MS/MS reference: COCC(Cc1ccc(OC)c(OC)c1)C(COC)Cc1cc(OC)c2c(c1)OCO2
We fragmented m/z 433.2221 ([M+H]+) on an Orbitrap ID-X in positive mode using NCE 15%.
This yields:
151.0751 : 184; 163.0752 : 125; 165.0544 : 122; 165.0906 : 44; 175.0753 : 38; 177.0908 : 178; 193.0857 : 37; 339.1582 : 78; 351.1578 : 43; 354.1459 : 27; 369.1686 : 1000
